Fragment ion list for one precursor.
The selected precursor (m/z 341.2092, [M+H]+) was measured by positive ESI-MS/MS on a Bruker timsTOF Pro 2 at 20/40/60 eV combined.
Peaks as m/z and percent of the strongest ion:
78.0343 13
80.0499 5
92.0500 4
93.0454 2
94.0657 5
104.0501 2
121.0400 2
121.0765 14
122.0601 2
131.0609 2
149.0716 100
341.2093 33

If [M+H]+ is correct, the neutral compound is 341.2092 - 1.0073 = 340.2019 Da.
Taking C18H24N6O from the 33 candidates at 10 ppm (+2.2 ppm error, RDBE 10).
Product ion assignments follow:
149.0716 C8H9N2O+, loss of C10H16N4
121.0765 C7H9N2+, loss of C11H16N4O
94.0657 C6H8N+, loss of C12H17N5O
92.0500 C6H6N+, loss of C12H19N5O
80.0499 C5H6N+, loss of C13H19N5O
78.0343 C5H4N+, loss of C13H21N5O
Suggested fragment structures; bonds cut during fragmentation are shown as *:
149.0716 *C(=O)c1cccnc1N(C)C
121.0765 *c1cccnc1N(C)C
78.0343 *c1cccnc1*
This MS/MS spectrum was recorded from Cc1ccc(NC2CCN(C(=O)c3cccnc3N(C)C)CC2)nn1, which has the formula C18H24N6O.
